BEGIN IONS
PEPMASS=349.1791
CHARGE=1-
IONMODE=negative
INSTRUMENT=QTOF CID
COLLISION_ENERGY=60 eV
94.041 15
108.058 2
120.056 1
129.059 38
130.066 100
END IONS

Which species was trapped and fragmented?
[M-H]-
Determine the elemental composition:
C19H22N6O
Composition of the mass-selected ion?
C19H21N6O-
Fragment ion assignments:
130.066 C9H8N-, 129.059 C9H7N-, 94.041 C4H4N3-
Report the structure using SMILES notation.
O=C(NCCc1cc2ccccc2[nH]1)N1CCN(c2cccnn2)CC1
